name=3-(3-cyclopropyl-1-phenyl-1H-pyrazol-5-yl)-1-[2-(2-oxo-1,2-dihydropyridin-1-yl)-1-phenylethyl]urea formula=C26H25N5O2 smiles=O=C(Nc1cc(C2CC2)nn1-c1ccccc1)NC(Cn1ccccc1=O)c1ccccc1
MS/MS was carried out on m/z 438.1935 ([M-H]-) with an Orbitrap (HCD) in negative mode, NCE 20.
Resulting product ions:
| m/z | rel. int. | ion |
|---|---|---|
| 94.030 | 18 | C5H4NO- |
| 198.104 | 100 | C12H12N3- |
| 343.158 | 22 |  |
